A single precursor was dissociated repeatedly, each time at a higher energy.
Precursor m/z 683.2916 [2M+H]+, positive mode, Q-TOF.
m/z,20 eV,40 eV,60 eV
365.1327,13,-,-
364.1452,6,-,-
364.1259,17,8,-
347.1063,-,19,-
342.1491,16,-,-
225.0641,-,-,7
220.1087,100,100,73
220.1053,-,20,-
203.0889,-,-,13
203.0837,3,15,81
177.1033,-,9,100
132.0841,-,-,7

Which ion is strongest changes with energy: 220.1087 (C11H14N3O2+) at the low end, 177.1033 (C10H13N2O+) at the high end.
FRAGMENTS: 220.1087 C11H14N3O2+, 177.1033 C10H13N2O+
FORMULA: C15H23N3O4S
SMILES: CC(Nc1ccc(CS(=O)(=O)C(C)(C)C)cc1)C(=O)NC(N)=O
NAME: [2-({4-[(2-methylpropane-2-sulfonyl)methyl]phenyl}amino)propanoyl]urea
